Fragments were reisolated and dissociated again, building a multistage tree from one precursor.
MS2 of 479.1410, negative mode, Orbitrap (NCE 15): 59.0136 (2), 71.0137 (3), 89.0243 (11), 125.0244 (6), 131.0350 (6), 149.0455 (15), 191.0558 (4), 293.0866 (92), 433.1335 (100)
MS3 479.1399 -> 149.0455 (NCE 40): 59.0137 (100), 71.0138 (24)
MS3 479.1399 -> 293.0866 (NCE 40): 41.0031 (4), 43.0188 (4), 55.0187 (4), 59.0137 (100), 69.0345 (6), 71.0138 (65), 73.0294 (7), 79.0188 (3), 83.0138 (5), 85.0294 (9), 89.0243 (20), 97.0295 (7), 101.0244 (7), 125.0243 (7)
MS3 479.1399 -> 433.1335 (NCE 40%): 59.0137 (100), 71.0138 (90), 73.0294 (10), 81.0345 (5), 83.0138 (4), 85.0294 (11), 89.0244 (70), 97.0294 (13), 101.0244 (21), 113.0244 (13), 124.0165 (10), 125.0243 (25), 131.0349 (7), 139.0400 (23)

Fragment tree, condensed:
C19H27O14- -(C14H18O9)-> C5H9O5-
C19H27O14- -(C8H10O5)-> C11H17O9-
C19H27O14- -(CH2O2)-> C18H25O12-
Adduct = [M+HCOO]-
Formula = C18H26O12
Smiles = COc1cc(OC2OC(COC3OCC(O)C(O)C3O)C(O)C(O)C2O)ccc1O
Name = 2-(4-Hydroxy-3-methoxyphenoxy)-6-[(3,4,5-trihydroxyoxan-2-yl)oxymethyl]oxane-3,4,5-triol
